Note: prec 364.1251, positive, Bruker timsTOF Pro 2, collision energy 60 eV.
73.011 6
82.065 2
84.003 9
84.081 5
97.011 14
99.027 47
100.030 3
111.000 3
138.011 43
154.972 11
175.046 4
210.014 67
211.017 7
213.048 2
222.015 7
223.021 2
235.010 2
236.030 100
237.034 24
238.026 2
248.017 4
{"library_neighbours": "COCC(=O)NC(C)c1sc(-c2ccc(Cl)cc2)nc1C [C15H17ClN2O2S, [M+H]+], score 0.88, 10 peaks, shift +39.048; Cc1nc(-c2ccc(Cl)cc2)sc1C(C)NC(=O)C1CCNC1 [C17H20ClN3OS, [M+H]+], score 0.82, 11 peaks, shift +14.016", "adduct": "[M+H]+", "formula": "C18H22ClN3OS", "fragments": "236.030 C12H11ClNS+; 222.015 C11H9ClNS+; 210.014 C10H9ClNS+; 175.046 C10H9NS+; 84.081 C5H10N+", "smiles": "Cc1nc(-c2ccc(Cl)cc2)sc1C(C)NC(=O)CNCC1CC1", "name": "N-{1-[2-(4-chlorophenyl)-4-methyl-1,3-thiazol-5-yl]ethyl}-2-[(cyclopropylmethyl)amino]acetamide"}
